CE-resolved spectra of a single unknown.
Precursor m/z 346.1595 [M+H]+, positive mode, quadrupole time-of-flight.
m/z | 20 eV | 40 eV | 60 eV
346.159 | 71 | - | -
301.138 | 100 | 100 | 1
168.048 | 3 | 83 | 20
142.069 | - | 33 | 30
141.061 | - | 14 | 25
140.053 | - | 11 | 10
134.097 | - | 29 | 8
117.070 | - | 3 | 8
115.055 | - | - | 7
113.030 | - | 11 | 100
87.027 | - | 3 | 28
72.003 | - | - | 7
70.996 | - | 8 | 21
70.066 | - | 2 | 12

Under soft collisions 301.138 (C17H21N2OS+) leads; under hard collisions 113.030 (C5H7NS+) leads.
formula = C18H23N3O2S
smiles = CCCc1nc(C)c(C(=O)NC(C(N)=O)C(C)c2ccccc2)s1
